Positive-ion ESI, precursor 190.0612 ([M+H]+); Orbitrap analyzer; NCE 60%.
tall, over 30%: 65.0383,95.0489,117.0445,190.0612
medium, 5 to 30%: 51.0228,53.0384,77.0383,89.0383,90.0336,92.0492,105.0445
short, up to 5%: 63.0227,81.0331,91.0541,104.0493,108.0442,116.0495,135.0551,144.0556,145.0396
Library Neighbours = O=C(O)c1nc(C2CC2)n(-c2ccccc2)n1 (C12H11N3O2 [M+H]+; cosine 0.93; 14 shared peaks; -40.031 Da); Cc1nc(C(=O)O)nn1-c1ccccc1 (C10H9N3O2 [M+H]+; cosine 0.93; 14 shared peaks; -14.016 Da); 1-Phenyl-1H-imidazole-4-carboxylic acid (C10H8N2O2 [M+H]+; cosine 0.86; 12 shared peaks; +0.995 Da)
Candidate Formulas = C9H7N3O2 (+0.5 ppm), C6H11ClF3N (+3.8 ppm), C4H10F3N3S (-4.4 ppm)
Formula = C9H7N3O2
Smiles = O=C(O)c1ncn(-c2ccccc2)n1
Name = 1-Phenyl-1H-1,2,4-triazole-3-carboxylic acid
